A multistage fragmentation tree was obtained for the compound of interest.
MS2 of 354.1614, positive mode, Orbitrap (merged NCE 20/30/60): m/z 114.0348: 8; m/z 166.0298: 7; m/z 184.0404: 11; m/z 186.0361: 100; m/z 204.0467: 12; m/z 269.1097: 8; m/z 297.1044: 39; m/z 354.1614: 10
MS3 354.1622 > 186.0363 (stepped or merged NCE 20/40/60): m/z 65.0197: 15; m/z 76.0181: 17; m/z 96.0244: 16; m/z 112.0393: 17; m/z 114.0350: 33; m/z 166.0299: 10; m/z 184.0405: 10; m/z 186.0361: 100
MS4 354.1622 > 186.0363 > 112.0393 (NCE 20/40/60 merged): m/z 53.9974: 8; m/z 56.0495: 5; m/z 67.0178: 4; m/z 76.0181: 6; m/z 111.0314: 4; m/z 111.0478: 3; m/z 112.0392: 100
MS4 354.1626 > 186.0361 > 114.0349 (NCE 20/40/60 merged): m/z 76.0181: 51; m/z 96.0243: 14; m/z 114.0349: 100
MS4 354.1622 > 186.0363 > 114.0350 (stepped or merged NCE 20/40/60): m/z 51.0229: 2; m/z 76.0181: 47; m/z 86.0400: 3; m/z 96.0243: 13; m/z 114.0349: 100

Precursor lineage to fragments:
C17H22F2N3O3+ -(C9H16N2O)-> C8H6F2NO2+
Adduct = [M+H]+
Formula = C17H21F2N3O3
Smiles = O=C(NC1CC1)C1CCCN(C(=O)c2cccnc2OCC(F)F)C1
